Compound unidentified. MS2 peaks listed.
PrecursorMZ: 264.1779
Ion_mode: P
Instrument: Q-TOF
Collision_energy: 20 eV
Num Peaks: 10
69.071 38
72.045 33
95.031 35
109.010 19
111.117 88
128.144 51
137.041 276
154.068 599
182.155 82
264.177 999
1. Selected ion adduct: [M+H]+
2. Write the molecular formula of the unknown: C13H23F2NO2
3. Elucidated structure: C(CC(=O)NC1CCC(C)C(C)C1)OCC(F)F
